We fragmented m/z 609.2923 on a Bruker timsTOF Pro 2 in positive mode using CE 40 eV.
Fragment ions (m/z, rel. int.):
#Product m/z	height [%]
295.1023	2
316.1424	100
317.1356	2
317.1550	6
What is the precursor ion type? [2M+Na]+
Composition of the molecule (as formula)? C18H19N3O
